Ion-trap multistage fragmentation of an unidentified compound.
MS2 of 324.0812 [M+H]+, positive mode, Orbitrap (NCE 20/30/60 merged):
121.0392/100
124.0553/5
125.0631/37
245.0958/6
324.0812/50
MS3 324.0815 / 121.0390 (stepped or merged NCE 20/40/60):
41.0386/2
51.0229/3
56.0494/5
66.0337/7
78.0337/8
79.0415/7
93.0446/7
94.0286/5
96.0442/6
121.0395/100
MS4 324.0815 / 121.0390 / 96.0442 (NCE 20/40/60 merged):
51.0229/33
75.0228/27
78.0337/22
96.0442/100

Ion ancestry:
C14H15FN3O3S+, minus C8H10FNO2S gives C6H5N2O+
1. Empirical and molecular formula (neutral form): C14H14FN3O3S
2. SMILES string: CS(=O)(=O)N(CC(=O)Nc1cccnc1)c1cccc(F)c1
